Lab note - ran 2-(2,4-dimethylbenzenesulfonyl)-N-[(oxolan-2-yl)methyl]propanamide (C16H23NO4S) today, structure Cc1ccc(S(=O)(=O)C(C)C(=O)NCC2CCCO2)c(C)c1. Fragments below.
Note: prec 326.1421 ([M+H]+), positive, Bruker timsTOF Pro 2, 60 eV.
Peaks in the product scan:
{"mass_to_charge": [77.039, 79.055, 84.057, 85.065, 91.055, 103.055, 105.071, 133.065], "relInt": [36, 34, 19, 8, 13, 29, 100, 9]}
